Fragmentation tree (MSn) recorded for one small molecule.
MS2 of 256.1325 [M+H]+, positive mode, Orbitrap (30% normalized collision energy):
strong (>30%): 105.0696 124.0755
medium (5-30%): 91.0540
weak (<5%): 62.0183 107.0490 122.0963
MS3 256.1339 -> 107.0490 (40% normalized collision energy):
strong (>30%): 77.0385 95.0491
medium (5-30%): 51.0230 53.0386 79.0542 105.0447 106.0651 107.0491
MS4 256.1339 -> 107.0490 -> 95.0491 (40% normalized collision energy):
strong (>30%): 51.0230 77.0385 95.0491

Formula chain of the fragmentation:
C16H18NO2+ -(C9H11NO)-> C7H7O+ -(C)-> C6H7O+
Best-fit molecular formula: C16H17NO2. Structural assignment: Cc1ccc(O)c(NC(=O)CCc2ccccc2)c1.
